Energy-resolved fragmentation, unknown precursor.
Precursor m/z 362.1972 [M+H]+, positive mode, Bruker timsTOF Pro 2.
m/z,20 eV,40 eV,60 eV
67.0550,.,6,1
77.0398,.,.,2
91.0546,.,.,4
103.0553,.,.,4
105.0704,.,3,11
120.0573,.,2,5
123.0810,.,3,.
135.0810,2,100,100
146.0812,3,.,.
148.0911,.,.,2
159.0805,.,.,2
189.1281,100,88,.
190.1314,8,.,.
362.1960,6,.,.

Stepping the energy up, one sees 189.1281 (C13H17O+) lose its lead to 135.0810 (C9H11O+).
{"formula": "C20H27NO5", "smiles": "COc1cc(C2(C(=O)N3CCOC(CC(=O)O)C3)CCCC2)ccc1C"}
